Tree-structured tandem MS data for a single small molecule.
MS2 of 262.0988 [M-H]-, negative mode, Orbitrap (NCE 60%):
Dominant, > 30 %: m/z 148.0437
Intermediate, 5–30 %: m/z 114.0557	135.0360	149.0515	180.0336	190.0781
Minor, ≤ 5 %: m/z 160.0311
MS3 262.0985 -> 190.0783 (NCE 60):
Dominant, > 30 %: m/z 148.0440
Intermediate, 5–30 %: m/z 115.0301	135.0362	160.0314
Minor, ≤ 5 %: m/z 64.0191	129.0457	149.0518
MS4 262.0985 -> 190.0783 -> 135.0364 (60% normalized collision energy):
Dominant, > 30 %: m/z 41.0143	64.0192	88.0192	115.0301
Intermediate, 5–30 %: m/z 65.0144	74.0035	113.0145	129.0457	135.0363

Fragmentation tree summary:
C13H13FN3O2- -(C3H4O2)-> C10H9FN3- -(C3H5N)-> C7H4FN2-
- Formula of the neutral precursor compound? C13H14FN3O2
- What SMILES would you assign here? [nH]1c(CN2CCCC2C(=O)O)nc2c(F)cccc12
